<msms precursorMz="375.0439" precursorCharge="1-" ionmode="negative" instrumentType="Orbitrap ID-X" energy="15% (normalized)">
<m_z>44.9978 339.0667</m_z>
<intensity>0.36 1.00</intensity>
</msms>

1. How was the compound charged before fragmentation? [M+Cl]-
2. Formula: C15H12N6O2S
3. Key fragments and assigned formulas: 339.0667 C15H11N6O2S-
4. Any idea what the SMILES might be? Cn1nnc2ccc(-c3noc(CNC(=O)c4cccs4)n3)cc21
